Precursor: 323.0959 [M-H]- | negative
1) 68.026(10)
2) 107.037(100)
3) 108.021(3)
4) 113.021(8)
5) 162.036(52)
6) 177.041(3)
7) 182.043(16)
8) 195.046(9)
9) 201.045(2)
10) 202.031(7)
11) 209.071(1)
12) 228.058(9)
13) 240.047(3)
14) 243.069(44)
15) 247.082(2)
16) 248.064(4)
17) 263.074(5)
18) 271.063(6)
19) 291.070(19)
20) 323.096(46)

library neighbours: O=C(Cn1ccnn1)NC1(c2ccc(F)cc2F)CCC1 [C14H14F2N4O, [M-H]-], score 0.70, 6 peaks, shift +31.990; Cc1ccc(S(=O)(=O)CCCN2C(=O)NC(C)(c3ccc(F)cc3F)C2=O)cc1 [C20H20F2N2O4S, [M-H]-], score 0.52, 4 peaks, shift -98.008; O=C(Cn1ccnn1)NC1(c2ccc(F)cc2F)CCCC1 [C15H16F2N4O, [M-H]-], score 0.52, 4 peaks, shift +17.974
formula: C14H14F2N4O3
smiles: COC(=O)C(C)(NC(=O)Cn1cncn1)c1cc(F)ccc1F
name: methyl 2-(2,5-difluorophenyl)-2-[2-(1H-1,2,4-triazol-1-yl)acetamido]propanoate
instrument: Bruker timsTOF Pro 2
collision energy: 20 eV
ccs: 169.8
